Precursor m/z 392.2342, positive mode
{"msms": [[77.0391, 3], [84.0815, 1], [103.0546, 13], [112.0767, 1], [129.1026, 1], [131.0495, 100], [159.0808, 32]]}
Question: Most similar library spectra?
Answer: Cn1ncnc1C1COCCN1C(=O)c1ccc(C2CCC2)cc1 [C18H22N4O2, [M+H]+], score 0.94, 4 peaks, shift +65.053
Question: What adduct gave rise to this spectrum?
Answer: [M+H]+
Question: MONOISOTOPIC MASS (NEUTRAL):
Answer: 391.2260
Question: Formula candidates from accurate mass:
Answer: C13H32ClF2N7O2 (-1.2 ppm), C17H34F4NO2P (+1.5 ppm), C14H30FN9OS (-2.3 ppm), C24H29N3O2 (+2.4 ppm); 45 CHNOPSFCl formulas within 10 ppm
Question: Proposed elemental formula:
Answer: C24H29N3O2
Question: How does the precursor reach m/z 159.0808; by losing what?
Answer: C13H19N3O
Question: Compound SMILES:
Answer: NC(=O)C1CCCN(Cc2ccc(NC(=O)c3ccc(C4CCC4)cc3)cc2)C1
Question: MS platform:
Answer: Bruker timsTOF Pro 2
Question: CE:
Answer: 60 eV
Question: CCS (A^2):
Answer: 214.0
